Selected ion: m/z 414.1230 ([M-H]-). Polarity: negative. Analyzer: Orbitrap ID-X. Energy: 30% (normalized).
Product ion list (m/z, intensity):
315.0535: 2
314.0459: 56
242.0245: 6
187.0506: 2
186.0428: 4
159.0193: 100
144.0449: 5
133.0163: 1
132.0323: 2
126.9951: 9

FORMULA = C21H22ClN3O4
FRAGMENTS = 159.0193 C8H3N2O2-, 144.0449 C9H6NO-, 126.9951 C6H4ClO-
SMILES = CC(Oc1ccccc1Cl)C(=O)Nc1ccc2onc(CN3CCOCC3)c2c1
